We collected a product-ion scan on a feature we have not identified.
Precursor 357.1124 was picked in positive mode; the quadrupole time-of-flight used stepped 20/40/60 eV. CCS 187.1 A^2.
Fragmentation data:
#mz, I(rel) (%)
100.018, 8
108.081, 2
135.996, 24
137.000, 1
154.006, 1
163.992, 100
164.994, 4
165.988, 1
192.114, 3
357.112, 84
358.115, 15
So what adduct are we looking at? [M+H]+
Calc. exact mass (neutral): 356.1040
Elemental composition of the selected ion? C18H18ClN4O2+
Loss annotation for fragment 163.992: C10H15N3O
Q: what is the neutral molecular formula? C18H17ClN4O2
Detected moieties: amide; nitrile; benzene ring; pyrrolidine; aryl chloride
Proposed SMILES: Cc1nnc(C23CCCC2CN(C(=O)c2ccc(Cl)c(C#N)c2)C3)o1
Which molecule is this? 5-[(3aR,6aR)-3a-(5-methyl-1,3,4-oxadiazol-2-yl)-octahydrocyclopenta[c]pyrrole-2-carbonyl]-2-chlorobenzonitrile
